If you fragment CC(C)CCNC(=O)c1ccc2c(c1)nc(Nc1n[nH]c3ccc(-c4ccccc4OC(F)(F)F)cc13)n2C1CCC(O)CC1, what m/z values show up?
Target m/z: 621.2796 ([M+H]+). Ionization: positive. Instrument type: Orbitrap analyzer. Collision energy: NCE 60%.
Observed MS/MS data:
# S 30-100%
81.0696 [C6H9+] 232.0571 249.0525 410.1225 [C21H15F3N5O+] 523.2054 [C30H25F2N6O+]
# M 5-30%
132.0553 [C7H6N3+] 160.0502 252.0639
